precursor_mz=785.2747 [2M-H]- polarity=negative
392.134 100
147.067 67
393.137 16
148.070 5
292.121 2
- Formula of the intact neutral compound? C18H18F3N5O2
- How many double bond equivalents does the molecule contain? 11
- Report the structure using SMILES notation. c1(COCC(F)(F)F)ccc(CNC(=O)Nc2ccnc3cc(C)nn23)cc1
- Instrument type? Bruker timsTOF Pro 2
- Which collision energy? 40 eV
- Collision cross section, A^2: 263.4
